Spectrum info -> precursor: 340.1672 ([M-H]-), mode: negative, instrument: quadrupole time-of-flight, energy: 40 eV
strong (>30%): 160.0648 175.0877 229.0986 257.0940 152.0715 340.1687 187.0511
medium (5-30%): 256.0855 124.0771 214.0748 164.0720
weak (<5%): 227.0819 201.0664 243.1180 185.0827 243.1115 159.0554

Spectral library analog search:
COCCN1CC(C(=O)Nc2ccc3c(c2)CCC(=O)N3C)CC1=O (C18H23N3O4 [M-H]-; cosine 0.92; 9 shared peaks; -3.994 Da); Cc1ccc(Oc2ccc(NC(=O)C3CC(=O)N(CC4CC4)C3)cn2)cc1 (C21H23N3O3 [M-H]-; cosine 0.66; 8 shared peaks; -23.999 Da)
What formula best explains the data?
C19H23N3O3
Which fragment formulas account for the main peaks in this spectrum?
229.0986 C13H13N2O2-, 175.0877 C10H11N2O-, 160.0648 C9H8N2O-
Neutral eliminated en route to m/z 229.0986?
C6H9NO
Write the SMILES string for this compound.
CN1C(=O)CCc2cc(NC(=O)C3CC(=O)N(CC4CC4)C3)ccc21
Name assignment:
1-(cyclopropylmethyl)-N-(1-methyl-2-oxo-1,2,3,4-tetrahydroquinolin-6-yl)-5-oxopyrrolidine-3-carboxamide
